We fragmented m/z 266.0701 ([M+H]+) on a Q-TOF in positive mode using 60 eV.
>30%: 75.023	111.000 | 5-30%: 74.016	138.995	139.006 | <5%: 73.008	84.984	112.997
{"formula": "C12H12ClN3O2", "smiles": "Cc1nc(CN(C)C(=O)c2ccccc2Cl)no1", "name": "2-chloro-N-methyl-N-[(5-methyl-1,2,4-oxadiazol-3-yl)methyl]benzamide"}
